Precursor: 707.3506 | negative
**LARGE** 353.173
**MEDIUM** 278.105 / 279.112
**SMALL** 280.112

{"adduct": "[2M-H]-", "formula": "C18H22N6O2", "rdbe": "11", "smiles": "CN1CCOC(CNc2nc3ccccc3c(=O)[nH]2)C1c1cncn1C", "instrument": "Bruker timsTOF Pro 2", "collision_energy": "stepped 20/40/60 eV", "ccs": "262.5"}
